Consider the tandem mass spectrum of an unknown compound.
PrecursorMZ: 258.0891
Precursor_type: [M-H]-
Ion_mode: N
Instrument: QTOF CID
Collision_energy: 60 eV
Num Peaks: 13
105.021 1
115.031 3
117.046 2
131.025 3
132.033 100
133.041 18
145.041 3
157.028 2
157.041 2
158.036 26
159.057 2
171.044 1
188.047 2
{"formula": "C13H13N3O3", "name": "5-{6-oxa-1-azaspiro[3.3]heptane-1-carbonyl}-2,3-dihydro-1H-1,3-benzodiazol-2-one", "smiles": "O=C(c1ccc2[nH]c(=O)[nH]c2c1)N1CCC12COC2"}
